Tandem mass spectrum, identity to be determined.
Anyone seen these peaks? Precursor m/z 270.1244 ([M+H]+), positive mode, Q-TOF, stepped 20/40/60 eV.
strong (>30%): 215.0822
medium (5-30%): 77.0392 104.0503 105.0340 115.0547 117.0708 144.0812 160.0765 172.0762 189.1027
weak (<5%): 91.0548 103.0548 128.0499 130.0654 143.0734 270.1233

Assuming [M+H]+, what neutral mass results? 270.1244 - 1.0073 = 269.1171 Da.
18 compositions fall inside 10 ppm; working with C15H15N3O2 (+2.6 ppm; RDBE 10).
So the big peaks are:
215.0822 C12H11N2O2+, loss of C3H5N
189.1027 C11H13N2O+, loss of C4H3NO
172.0762 C11H10NO+, loss of C4H6N2O
160.0765 C10H10NO+, loss of C5H6N2O
144.0812 C10H10N+, loss of C5H6N2O2
Proposed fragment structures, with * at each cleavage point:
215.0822 *C(=O)NCCc1coc(-c2ccccc2)n1
189.1027 *NCCc1coc(-c2ccccc2)n1
172.0762 *CCc1coc(-c2ccccc2)n1
160.0765 *Cc1coc(-c2ccccc2)n1
Solution: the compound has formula C15H15N3O2 and SMILES C#CCNC(=O)NCCc1coc(-c2ccccc2)n1.
